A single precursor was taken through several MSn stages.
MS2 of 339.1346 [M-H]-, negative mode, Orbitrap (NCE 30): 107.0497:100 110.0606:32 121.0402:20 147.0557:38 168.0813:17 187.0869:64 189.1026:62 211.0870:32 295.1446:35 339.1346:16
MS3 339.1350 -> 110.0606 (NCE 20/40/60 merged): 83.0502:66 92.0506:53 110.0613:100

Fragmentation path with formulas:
C19H19N2O4- -(C13H11NO3)-> C6H8NO-
Question: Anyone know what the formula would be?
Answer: C19H20N2O4
Question: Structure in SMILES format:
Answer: O=C(O)c1cncc(C(=O)N2CCC(COCc3ccccc3)C2)c1
